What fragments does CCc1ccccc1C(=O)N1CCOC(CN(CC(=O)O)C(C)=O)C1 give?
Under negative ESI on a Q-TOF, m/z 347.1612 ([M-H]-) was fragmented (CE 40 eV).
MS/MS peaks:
MZ = np.array([72.046,86.061,105.071,128.071,148.075,149.061,162.093,174.092,190.087,192.103,305.151])
h = np.array([62,6,16,5,4,62,4,7,42,100,63])
